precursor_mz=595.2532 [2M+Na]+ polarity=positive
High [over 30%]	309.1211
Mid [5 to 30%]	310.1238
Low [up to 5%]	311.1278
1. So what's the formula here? C16H18N2O3
2. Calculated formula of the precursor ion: C32H36N4NaO6+
3. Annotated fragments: 309.1211 C16H18N2NaO3+
4. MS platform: Bruker timsTOF Pro 2
5. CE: stepped 20/40/60 eV
6. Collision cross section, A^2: 236.8
